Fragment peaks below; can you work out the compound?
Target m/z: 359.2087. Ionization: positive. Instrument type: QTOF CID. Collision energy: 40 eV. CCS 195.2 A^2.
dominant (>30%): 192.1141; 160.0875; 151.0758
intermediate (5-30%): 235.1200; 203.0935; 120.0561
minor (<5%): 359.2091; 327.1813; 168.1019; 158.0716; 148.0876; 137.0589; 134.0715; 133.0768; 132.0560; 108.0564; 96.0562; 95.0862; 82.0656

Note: [M+H]+ assumed; M = 359.2087 - 1.0073 = 358.2014 Da.
43 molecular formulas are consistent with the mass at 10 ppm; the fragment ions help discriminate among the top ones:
C17H31N2O4P -2.0 ppm, 100%
C18H31ClN2O3 -2.5 ppm, 99%
C19H26N4O3 +2.6 ppm, 100%
C12H23FN10O2 +6.9 ppm, 99%
Rather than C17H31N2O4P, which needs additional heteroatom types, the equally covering C19H26N4O3 is selected (+2.6 ppm, RDBE 9).
Annotated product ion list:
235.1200 C11H15N4O2+, loss of C8H12O
203.0935 C10H11N4O+, loss of C9H16O2
192.1141 C10H14N3O+, loss of C9H13NO2
160.0875 C9H10N3+, loss of C10H17NO3
151.0758 C9H11O2+, loss of C10H16N4O
Bond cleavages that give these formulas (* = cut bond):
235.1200 *C(=O)NCC1CC(OC)CN1c1ccncn1
203.0935 *C(=O)NCC1CC(*)CN1c1ccncn1
192.1141 *CC1CC(OC)CN1c1ccncn1
160.0875 *CC1CC(*)CN1c1ccncn1
Solution: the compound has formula C19H26N4O3 and SMILES C1(CNC(=O)c2cc(CC)c(CC)o2)CC(OC)CN1c1ccncn1.
